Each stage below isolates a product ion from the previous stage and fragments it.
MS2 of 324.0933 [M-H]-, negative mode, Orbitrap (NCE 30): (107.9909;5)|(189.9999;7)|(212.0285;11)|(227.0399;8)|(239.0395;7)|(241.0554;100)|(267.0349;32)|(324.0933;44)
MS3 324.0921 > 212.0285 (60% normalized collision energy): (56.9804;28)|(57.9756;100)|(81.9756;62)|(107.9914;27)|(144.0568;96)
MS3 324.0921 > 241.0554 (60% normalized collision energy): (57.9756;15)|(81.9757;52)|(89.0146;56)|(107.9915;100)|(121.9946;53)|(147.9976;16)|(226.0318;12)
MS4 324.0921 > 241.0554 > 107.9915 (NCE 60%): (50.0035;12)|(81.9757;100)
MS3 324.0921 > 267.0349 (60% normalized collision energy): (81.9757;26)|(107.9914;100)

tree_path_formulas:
C16H14N5OS- -(C5H8N2O)-> C11H6N3S-
C16H14N5OS- -(C4H5NO)-> C12H9N4S-
C16H14N5OS- -(C3H7N)-> C13H7N4OS-
Q: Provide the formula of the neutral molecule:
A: C16H15N5OS
Q: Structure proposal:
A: O=C(CNc1nc(-c2ccccn2)nc2sccc12)NC1CC1
